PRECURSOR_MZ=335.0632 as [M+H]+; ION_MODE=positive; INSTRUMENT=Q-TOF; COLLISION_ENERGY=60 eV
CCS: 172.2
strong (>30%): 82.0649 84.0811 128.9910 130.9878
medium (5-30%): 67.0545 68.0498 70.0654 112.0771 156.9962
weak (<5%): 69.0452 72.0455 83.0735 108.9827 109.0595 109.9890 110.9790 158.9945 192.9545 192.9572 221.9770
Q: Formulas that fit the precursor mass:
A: C13H16ClFN2O3S (+1.5 ppm), C11H18ClF2O5P (+3.2 ppm), C18H13ClF2O2 (-3.9 ppm), C16H12F2N2O2S (-8.5 ppm), C9H12FN6O5P (-9.5 ppm); 108 CHNOPSFCl formulas within 10 ppm
Q: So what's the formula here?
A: C13H16ClFN2O3S
Q: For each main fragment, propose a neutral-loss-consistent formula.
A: 108.9827 C6H2Cl+; 84.0811 C5H10N+; 83.0735 C5H9N+; 82.0649 C5H8N+; 72.0455 C3H6NO+; 70.0654 C4H8N+; 68.0498 C4H6N+; 67.0545 C5H7+
Q: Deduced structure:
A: CC(=O)N1CCC(CNS(=O)(=O)c2cc(F)cc(Cl)c2)C1
